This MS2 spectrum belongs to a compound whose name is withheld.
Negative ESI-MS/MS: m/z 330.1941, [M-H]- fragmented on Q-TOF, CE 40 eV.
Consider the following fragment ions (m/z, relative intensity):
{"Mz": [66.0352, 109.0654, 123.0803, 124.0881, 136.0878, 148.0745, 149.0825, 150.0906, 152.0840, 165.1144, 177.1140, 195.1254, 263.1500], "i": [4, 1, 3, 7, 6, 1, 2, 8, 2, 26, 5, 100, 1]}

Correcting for [M-H]-, the parent compound comes out at 330.1941 + 1.0073 = 331.2014 Da.
Formula: C17H25N5O2, +1.7 ppm, RDBE 8 (one of 16 candidates at 10 ppm).
Can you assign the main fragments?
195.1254 C9H15N4O-, loss of C8H9NO
177.1140 C9H13N4-, loss of C8H11NO2
165.1144 C8H13N4-, loss of C9H11NO2
150.0906 C9H12NO-, loss of C8H12N4O
136.0878 C7H10N3-, loss of C10H14N2O2
124.0881 C6H10N3-, loss of C11H14N2O2
66.0352 C4H4N-, loss of C13H20N4O2
Pieces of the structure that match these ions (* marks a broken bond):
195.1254 *N1CCOC(c2nc(C(C)C)n[nH]2)C1
136.0878 *CC(*)c1nc(C(C)C)n[nH]1
124.0881 *C(*)c1nc(C(C)C)n[nH]1
66.0352 *n1cccc1
Match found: C17H25N5O2 / C1(c2nc(C(C)C)n[nH]2)CN(C(=O)CC(C)n2cccc2)CCO1
